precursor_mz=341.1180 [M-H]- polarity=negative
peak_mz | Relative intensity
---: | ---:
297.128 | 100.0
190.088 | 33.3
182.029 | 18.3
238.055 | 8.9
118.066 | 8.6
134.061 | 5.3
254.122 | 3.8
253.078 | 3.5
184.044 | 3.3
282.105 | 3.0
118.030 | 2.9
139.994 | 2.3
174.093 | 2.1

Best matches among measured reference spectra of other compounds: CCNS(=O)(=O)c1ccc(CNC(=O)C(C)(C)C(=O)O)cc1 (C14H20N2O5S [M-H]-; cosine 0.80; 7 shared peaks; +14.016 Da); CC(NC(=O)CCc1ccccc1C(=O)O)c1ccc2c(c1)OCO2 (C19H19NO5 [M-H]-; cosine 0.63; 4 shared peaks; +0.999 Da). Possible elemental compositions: C15H22N2O5S (+1.0 ppm), C14H24ClFO6 (+2.1 ppm), C11H22N2O10 (-6.3 ppm); 74 CHNOPSFCl formulas within 10 ppm. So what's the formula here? C15H22N2O5S. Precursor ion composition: C15H21N2O5S-. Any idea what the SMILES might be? OC(=O)C(C)(C)C(=O)NC(C)c1ccc(S(=O)(=O)N(C)C)cc1. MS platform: Bruker timsTOF Pro 2. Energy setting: stepped 20/40/60 eV. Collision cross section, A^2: 181.5.
